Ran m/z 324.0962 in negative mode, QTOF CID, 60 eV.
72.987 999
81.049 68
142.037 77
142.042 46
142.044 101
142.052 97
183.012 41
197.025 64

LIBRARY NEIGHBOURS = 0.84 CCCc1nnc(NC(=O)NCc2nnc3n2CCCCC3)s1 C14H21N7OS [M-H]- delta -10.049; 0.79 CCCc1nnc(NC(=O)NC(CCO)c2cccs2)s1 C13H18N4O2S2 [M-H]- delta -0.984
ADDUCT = [M-H]-
FORMULA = C13H19N5OS2
SMILES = CC(CNC(=O)Nc1nnc(CCC)s1)c1ncc(C)s1
